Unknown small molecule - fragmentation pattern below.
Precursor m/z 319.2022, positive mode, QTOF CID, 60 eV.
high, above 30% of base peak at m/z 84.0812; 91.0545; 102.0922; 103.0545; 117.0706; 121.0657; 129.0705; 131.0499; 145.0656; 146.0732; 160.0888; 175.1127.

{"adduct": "[M+H]+", "neutral_mass": "318.1943", "precursor_ion": "C18H27N2O3+", "fragments": "160.0888 C11H12O+; 145.0656 C10H9O+; 84.0812 C5H10N+", "diagnostic_ions": "91.0545 = benzyl/tropylium", "formula": "C18H26N2O3", "rdbe": "7", "groups": "alcohol; methoxy; urea; benzene ring", "smiles": "COc1ccc2c(c1)CCCC2CNC(=O)N(CCO)C1CC1"}
